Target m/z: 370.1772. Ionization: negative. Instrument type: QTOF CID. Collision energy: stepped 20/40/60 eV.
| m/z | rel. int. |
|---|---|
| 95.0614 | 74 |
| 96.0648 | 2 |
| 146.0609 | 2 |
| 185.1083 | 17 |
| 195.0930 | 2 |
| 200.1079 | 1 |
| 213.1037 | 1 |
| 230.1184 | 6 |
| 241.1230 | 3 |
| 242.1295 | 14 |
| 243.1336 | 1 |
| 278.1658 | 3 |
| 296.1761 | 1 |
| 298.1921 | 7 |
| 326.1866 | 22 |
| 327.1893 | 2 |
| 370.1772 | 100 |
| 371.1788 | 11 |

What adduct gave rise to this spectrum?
[M-H]-
Determine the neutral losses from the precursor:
CO2 (carbon dioxide) to 326.1866
Give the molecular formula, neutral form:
C20H25N3O4
Proper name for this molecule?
2-(1-{3-[(3,5-dimethyl-1H-pyrazol-1-yl)methyl]phenyl}-N-(oxan-4-yl)formamido)acetic acid
Putative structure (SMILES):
Cc1cc(C)n(Cc2cccc(C(=O)N(CC(=O)O)C3CCOCC3)c2)n1
